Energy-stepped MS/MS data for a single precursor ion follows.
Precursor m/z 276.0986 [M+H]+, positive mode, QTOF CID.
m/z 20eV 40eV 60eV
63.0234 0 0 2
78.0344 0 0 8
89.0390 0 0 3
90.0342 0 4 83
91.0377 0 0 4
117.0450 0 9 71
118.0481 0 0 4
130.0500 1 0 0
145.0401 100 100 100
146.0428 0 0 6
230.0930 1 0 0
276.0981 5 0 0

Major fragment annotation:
145.0401 C8H5N2O+; 117.0450 C7H5N2+
Best-fit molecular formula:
C13H13N3O4
Structure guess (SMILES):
O=C(O)C1CN(C(=O)c2cnn3ccccc23)CCO1
